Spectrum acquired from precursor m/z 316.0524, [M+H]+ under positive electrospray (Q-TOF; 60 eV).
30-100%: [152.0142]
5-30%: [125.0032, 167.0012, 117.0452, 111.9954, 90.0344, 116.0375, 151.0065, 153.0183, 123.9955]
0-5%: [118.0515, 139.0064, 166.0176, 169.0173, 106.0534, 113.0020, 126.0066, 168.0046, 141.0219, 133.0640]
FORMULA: C12H14ClN3O3S
SMILES: O(C)CC(C=C)NS(=O)(=O)c1c[nH]c2ncc(Cl)cc12
